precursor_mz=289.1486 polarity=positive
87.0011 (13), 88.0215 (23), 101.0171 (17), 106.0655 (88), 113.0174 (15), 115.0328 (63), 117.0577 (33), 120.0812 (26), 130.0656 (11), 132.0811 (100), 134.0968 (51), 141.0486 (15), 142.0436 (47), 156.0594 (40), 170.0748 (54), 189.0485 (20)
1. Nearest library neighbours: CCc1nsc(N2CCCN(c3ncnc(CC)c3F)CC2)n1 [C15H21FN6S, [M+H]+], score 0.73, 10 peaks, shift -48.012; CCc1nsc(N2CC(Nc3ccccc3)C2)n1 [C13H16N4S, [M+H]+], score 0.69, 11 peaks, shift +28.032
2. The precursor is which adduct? [M+H]+
3. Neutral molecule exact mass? 288.1409
4. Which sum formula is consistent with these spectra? C15H20N4S
5. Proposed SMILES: CCc1nsc(N2CCCN(c3ccccc3)CC2)n1
6. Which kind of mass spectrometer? Bruker timsTOF Pro 2
7. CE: 40 eV
8. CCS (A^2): 159.0
